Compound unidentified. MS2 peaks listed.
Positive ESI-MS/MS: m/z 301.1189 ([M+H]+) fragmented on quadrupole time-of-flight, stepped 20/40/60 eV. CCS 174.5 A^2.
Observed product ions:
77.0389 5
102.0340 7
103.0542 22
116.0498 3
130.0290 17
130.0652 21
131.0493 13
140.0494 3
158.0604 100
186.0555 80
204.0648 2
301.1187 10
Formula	C16H16N2O4
Smiles	Cc1c(C(=O)NC2CC(C(=O)O)C2)[nH]c(=O)c2ccccc12
